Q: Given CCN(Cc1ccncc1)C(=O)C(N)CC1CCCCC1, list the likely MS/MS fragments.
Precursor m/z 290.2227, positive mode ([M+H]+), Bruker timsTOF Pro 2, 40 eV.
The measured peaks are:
strong (>30%): 80.050 83.086 92.050 107.061 108.069 126.128 135.092 137.108
medium (5-30%): 93.058 94.066 109.102 136.100
weak (<5%): 118.066 165.103
Collision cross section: 179.0
